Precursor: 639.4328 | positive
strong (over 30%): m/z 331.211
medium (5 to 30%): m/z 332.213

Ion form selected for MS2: [2M+Na]+
What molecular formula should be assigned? C16H28N4O2
Fragment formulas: 331.211 C16H28N4NaO2+
Instrument: Bruker timsTOF Pro 2
Energy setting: 40 eV
Collision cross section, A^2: 240.9
